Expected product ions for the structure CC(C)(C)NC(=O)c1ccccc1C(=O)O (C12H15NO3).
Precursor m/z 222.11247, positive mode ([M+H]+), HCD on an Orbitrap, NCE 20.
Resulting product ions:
149.02296 100 C8H5O3+
148.03888 77 C8H6NO2+
57.06959 11 C4H9+
74.09598 10 C4H12N+
166.04953 7 C8H8NO3+
222.11246 4 C12H16NO3+
204.10204 2 C12H14NO2+
